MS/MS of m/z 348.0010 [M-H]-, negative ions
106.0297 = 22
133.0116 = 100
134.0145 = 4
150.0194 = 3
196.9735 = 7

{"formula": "C15H11NO5S2", "fragments": "196.9735 C8H5O2S2-, 133.0116 C8H5S-, 106.0297 C6H4NO-", "name": "4-(1-benzothiophene-3-sulfonamido)-3-hydroxybenzoic acid", "smiles": "O=C(O)c1ccc(NS(=O)(=O)c2csc3ccccc23)c(O)c1", "instrument": "Bruker timsTOF Pro 2", "collision_energy": "40 eV", "ccs": "173.6"}
